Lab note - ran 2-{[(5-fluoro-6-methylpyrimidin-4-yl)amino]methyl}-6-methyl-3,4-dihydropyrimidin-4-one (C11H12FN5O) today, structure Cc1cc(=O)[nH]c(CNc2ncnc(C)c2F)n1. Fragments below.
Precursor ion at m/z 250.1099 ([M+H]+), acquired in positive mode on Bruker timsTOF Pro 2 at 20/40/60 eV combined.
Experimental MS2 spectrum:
above 30% of base peak: 140.063; 250.110
5-30%: 113.052; 230.105; 233.084
below 5%: 84.046; 111.056; 128.064
